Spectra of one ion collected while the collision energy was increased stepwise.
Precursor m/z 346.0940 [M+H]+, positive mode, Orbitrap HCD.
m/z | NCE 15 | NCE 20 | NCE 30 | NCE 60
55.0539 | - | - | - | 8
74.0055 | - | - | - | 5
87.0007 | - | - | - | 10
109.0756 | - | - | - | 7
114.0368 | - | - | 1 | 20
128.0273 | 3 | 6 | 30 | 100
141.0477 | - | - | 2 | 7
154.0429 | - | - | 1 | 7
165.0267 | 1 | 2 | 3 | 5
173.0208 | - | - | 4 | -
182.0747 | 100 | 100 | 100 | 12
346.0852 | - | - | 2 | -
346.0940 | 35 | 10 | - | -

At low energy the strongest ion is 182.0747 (C8H12N3S+), but at high energy 128.0273 (C4H6N3S+) outgrows it.
Question: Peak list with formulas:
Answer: 182.0747 C8H12N3S+; 128.0273 C4H6N3S+; 87.0007 C2H3N2S+
Question: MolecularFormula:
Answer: C13H14F3N5OS
Question: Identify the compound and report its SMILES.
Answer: C1CC(Oc2nccc(C(F)(F)F)n2)CCN1c1nc(C)ns1
